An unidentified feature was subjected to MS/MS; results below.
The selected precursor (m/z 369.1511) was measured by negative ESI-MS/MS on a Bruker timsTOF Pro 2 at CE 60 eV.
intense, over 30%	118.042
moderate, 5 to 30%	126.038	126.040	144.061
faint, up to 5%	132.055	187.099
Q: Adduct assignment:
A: [M-H]-
Q: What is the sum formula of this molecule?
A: C18H22N6OS
Q: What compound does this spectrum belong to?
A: 4-(5-cyanopyridin-2-yl)-N-{[4-(propan-2-yl)-1,3-thiazol-2-yl]methyl}piperazine-1-carboxamide
Q: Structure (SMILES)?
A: CC(C)c1csc(CNC(=O)N2CCN(c3ccc(C#N)cn3)CC2)n1
